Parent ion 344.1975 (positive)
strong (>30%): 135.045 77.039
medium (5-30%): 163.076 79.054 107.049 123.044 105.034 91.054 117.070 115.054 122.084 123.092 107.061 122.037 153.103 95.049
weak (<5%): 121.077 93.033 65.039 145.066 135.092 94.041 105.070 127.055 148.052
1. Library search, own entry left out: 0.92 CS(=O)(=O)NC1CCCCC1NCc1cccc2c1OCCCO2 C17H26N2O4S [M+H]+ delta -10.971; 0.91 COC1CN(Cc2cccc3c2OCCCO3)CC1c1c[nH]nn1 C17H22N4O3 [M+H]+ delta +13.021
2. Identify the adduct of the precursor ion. [M+H]+
3. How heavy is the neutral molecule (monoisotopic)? 343.1896
4. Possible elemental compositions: C19H25N3O3 (+1.8 ppm), C13H27F2N3O5 (-4.8 ppm), C15H31ClFNO4 (-6.8 ppm); 40 CHNOPSFCl formulas within 10 ppm
5. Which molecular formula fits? C19H25N3O3
6. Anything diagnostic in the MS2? 91.054 = benzyl/tropylium, 77.039 = phenyl
7. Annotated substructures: secondary amine; benzene ring; imidazole
8. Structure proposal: c1cn(C)c(C2OCCC2CNCc2cccc3c2OCCCO3)n1
9. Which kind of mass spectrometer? Bruker timsTOF Pro 2
10. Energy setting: 60 eV
11. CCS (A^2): 181.9
